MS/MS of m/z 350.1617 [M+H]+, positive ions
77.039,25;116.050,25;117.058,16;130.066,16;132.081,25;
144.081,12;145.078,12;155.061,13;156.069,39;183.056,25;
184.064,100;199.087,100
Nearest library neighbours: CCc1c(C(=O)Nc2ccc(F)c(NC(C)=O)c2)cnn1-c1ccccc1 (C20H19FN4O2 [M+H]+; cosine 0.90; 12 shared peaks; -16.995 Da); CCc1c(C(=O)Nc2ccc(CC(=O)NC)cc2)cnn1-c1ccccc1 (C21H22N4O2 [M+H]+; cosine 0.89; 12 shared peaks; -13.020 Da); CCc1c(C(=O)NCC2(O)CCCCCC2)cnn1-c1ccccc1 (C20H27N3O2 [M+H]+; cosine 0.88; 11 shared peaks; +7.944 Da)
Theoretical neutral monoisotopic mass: 349.1539
Formula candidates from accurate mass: C10H21FN9O2P (+1.3 ppm), C19H19N5O2 (+1.6 ppm), C11H20F5N5O2 (+2.0 ppm); 55 CHNOPSFCl formulas within 10 ppm
Which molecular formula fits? C19H19N5O2
Which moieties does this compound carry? amide, urea, benzene ring, pyrazole
SMILES: CCc1c(C(=O)Nc2cccc(NC(N)=O)c2)cnn1-c1ccccc1
Instrument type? Bruker timsTOF Pro 2
CE: 60 eV
Collision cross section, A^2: 178.4
